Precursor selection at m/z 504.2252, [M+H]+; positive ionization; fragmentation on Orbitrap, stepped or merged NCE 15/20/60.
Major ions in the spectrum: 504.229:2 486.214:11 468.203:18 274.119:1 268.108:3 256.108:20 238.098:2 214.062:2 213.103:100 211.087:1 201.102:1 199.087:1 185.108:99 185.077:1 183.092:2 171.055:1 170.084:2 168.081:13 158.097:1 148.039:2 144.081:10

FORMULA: C27H29N5O5
SMILES: CC(C)C1(O)NC(=O)C(CC2(O)c3ccccc3N3C(=O)C(C)(C)NC32)n2c1nc1ccccc1c2=O
NAME: Scequinadoline I
REPORTED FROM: Pseudallescheria boydii
